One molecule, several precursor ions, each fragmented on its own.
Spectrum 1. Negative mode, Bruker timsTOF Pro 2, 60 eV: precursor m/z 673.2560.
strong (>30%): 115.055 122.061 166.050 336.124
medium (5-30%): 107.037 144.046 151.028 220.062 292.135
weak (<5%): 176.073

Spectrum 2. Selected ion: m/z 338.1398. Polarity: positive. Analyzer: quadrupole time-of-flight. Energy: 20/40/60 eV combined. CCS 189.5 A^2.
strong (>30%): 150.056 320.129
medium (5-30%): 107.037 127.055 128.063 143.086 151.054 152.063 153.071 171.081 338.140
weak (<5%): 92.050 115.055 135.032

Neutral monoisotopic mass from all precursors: 337.1316 from 673.2560 as [2M-H]-, 337.1325 from 338.1398 as [M+H]+.
- Give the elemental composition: C20H19NO4
- Main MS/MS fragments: from the [2M-H]- precursor, 336.124 C20H18NO4-, 220.062 C11H10NO4-, 166.050 C8H8NO3-, 122.061 C7H8NO-, 115.055 C9H7-
- Structure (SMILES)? COc1cc(NC(=O)C2CC23CCc2ccccc23)ccc1C(=O)O
